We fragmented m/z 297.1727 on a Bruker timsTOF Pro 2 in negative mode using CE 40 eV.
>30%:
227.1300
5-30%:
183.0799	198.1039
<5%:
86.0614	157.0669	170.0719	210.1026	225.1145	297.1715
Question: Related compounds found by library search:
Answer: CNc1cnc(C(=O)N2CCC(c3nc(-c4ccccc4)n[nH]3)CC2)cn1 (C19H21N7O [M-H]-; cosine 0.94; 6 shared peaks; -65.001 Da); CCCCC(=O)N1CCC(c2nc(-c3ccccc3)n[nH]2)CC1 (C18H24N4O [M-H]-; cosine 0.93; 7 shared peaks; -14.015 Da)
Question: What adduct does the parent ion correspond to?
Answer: [M-H]-
Question: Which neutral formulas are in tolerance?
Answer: C17H22N4O (+2.1 ppm), C11H24F2N4O3 (-5.6 ppm), C16H26O5 (+6.5 ppm); 17 CHNOPSFCl formulas within 10 ppm
Question: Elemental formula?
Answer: C17H22N4O
Question: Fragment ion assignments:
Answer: 227.1300 C13H15N4-, 225.1145 C13H13N4-, 198.1039 C12H12N3-
Question: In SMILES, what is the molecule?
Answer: CCCC(=O)N1CCC(c2nc(-c3ccccc3)n[nH]2)CC1
